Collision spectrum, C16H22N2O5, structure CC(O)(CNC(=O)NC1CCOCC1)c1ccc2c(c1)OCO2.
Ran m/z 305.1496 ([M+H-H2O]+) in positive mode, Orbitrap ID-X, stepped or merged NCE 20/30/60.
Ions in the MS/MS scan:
43.018 3 C2H3O+
56.049 7 C3H6N+
57.070 4 C4H9+
67.054 6 C5H7+
85.064 7 C5H9O+
102.091 38 C5H12NO+
103.054 25 C8H7+
120.081 11 C8H10N+
131.049 26 C9H7O+
148.076 8 C9H10NO+
163.063 4 C9H9NO2+
178.086 100 C10H12NO2+
305.150 15 C16H21N2O4+
